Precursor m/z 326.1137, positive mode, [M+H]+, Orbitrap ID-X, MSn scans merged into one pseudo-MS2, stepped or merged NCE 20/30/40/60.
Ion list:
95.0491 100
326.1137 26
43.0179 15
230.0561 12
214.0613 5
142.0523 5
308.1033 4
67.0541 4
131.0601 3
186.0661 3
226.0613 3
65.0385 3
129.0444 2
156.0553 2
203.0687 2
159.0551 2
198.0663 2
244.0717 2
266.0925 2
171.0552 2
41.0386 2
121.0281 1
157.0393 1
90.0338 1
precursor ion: C17H16N3O4+
formula: C17H15N3O4
smiles: Cc1ccc(CC(=O)Nc2cccc(-n3ccc(C(=O)O)n3)c2)o1
